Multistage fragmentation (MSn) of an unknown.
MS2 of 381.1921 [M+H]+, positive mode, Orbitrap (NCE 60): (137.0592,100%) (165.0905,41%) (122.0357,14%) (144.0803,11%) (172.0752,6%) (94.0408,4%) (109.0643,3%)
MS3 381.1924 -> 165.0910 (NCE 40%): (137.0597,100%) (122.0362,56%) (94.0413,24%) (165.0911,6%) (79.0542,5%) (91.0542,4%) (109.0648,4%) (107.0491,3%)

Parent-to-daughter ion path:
C21H25N4O3+ -(C11H12N4O)-> C10H13O2+
1. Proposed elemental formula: C21H24N4O3
2. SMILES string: CCOc1cc(CNC(=O)c2cn(-c3ccc(C)c(C)c3)nn2)ccc1OC
